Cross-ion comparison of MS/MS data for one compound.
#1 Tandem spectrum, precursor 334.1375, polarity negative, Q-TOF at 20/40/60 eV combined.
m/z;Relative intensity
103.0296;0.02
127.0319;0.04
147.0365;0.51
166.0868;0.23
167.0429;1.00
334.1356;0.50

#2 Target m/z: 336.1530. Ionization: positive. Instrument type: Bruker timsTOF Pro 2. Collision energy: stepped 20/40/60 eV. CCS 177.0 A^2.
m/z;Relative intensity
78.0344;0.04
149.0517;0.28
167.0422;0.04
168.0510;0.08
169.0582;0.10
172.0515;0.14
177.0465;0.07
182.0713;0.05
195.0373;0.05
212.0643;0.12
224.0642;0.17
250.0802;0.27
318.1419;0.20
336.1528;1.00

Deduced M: 335.1448 from 334.1375 as [M-H]-; 335.1457 from 336.1530 as [M+H]+.
Formula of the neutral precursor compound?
C17H19F2N3O2
Which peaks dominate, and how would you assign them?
from the [M+H]+ precursor, 318.1419 C17H18F2N3O+; 250.0802 C12H10F2N3O+; 224.0642 C10H8F2N3O+; 212.0643 C9H8F2N3O+; 169.0582 C8H7F2N2+
Connectivity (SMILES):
O=C(NCC1(C2(O)CCC2)CC1)c1c(C(F)F)nc2ccccn12
